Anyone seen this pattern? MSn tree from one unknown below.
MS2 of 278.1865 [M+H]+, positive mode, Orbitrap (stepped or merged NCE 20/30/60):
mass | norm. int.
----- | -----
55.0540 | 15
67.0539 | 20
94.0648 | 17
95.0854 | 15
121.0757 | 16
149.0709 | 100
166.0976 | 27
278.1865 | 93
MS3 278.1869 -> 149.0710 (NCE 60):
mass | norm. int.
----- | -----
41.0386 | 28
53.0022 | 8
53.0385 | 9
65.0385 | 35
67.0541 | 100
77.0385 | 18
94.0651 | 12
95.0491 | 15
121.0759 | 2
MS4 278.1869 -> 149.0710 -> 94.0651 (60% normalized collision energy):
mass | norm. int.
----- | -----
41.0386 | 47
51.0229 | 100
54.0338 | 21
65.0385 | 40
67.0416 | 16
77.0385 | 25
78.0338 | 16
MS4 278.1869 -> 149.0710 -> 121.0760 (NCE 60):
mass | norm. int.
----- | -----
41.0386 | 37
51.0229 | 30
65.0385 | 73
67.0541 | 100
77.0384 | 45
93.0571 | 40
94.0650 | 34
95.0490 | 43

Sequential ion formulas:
C15H24N3O2+ -(C7H15NO)-> C8H9N2O+ -(C2HNO)-> C6H8N+
C15H24N3O2+ -(C7H15NO)-> C8H9N2O+ -(CO)-> C7H9N2+
Chemical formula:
C15H23N3O2
In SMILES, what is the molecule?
CC(C)c1ncncc1C(=O)NC1CCOC(C)(C)C1
